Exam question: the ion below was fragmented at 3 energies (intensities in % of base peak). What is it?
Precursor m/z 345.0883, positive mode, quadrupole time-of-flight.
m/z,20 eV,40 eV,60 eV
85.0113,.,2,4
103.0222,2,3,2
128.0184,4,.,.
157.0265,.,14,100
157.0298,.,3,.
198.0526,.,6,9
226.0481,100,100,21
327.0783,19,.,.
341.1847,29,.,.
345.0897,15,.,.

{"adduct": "[M+H]+", "fragments": "327.0783 C15H14F3N2OS+, 226.0481 C11H7F3NO+", "formula": "C15H15F3N2O2S", "smiles": "Cn1c(C(=O)NC2CCS(=O)C2)cc2cc(C(F)(F)F)ccc21"}
